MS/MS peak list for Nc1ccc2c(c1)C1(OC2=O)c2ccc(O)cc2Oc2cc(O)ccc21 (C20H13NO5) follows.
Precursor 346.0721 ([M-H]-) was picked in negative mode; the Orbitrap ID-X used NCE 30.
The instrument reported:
above 30% of base peak: m/z 301.0732; 302.0810
5-30%: m/z 260.0706; 300.0656; 346.0707
below 5%: m/z 258.0913; 274.0864
